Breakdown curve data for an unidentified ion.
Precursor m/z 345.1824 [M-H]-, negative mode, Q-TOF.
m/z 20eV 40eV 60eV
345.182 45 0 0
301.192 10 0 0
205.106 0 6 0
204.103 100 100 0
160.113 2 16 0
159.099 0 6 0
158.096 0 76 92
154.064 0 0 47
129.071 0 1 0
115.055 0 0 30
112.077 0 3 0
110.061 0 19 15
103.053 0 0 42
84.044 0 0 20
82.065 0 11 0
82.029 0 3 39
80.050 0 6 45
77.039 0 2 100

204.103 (C12H14NO2-) is most intense at low collision energy but is overtaken by 77.039 (C6H5-) at high collision energy.
{"formula": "C19H26N2O4", "smiles": "O=C(O)c1ccccc1C1CCN(C(=O)NCCC2CCOC2)CC1"}
